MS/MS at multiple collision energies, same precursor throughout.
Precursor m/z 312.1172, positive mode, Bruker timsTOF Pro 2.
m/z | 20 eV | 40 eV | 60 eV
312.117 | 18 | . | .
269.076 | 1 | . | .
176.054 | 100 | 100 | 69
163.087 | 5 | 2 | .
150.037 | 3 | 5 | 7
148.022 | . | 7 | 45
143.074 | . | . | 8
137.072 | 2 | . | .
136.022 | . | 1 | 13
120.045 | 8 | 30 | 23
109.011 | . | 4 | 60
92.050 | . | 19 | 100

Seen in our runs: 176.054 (C10H10NS+) tops the low-energy scan, 92.050 (C6H6N+) tops the high-energy scan.
Which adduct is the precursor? [M+H]+. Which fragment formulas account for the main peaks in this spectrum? 176.054 C10H10NS+, 148.022 C8H6NS+, 136.022 C7H6NS+, 120.045 C7H6NO+, 92.050 C6H6N+. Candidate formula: C17H17N3OS. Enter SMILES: Cc1ncccc1C(=O)NC(C)Cc1nc2ccccc2s1. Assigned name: N-[1-(1,3-benzothiazol-2-yl)propan-2-yl]-2-methylpyridine-3-carboxamide.
